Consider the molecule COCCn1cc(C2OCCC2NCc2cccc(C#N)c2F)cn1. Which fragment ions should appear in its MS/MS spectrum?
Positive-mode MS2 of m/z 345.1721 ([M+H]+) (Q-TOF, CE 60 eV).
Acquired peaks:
Small (<5%)	95.0620	107.0611	175.0675	81.0459
Medium (5-30%)	107.0304	148.0570
Large (>30%)	134.0408
CCS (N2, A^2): 175.3
